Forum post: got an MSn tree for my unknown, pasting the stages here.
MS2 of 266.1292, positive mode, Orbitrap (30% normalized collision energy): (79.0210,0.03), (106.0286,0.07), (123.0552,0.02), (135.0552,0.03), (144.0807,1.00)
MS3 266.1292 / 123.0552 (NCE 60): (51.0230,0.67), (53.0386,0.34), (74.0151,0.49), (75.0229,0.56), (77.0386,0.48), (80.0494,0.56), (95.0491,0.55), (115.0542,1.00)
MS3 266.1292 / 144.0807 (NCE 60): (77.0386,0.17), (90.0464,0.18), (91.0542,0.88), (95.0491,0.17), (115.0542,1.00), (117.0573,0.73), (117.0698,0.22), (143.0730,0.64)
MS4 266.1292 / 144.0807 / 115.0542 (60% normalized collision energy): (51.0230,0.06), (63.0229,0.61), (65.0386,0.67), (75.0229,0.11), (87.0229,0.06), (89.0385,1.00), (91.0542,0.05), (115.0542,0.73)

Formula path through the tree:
C16H16N3O+, minus C10H9N gives C6H7N2O+
C16H16N3O+, minus C6H6N2O gives C10H10N+, minus CH3N gives C9H7+
{"adduct": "[M+H]+", "formula": "C16H15N3O", "class": "Indoles", "smiles": "O=C(NCCc1c[nH]c2ccccc12)c1cccnc1", "name": "Nicotredole"}
